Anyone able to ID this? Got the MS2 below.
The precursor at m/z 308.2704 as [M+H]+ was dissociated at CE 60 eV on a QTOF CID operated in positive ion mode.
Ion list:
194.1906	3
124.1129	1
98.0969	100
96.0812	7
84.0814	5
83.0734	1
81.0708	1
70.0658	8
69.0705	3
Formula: C18H33N3O
Elucidated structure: NC(=O)C1CCCN1C1CCN(CC2CCCCCC2)CC1
